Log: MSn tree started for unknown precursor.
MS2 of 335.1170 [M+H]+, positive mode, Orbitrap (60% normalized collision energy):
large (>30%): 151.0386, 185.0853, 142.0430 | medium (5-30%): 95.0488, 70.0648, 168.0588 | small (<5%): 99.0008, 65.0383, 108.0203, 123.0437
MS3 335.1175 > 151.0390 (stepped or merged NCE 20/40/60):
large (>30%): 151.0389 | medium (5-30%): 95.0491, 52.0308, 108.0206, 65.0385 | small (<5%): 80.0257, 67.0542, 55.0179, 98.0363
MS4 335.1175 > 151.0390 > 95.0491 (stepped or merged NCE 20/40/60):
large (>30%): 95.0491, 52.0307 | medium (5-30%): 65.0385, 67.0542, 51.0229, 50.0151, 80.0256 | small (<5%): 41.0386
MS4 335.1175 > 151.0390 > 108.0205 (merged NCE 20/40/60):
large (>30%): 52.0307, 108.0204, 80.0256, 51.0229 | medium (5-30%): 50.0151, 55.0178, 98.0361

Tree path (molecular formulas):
C15H19N4O3S+ -(C7H12N4S)-> C8H7O3+ -(C2O2)-> C6H7O+
C15H19N4O3S+ -(C7H12N4S)-> C8H7O3+ -(C2H3O)-> C6H4O2+
1. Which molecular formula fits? C15H18N4O3S
2. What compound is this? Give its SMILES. c1(O)cc(OC)ccc1C(=O)N1CCN(c2nnc(C)s2)CC1
